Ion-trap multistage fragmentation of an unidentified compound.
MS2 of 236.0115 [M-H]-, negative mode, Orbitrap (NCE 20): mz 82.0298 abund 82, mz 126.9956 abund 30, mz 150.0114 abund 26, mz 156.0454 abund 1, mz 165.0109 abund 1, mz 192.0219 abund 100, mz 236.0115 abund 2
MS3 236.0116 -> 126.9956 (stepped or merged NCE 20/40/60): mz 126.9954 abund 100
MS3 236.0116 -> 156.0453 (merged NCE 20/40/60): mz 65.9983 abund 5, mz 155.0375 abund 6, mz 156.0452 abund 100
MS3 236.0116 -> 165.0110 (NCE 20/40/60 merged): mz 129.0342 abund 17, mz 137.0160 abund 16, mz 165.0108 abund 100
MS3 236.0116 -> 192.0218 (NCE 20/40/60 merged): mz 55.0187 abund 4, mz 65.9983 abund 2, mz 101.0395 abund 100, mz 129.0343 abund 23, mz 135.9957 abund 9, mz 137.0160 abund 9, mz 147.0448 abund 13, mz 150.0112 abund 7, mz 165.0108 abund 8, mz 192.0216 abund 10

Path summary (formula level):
C11H7ClNO3- -(CHClO2)-> C10H6NO-
C11H7ClNO3- -(CO2)-> C10H7ClNO-
FORMULA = C11H8ClNO3
SMILES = Cc1onc(-c2ccccc2Cl)c1C(=O)O
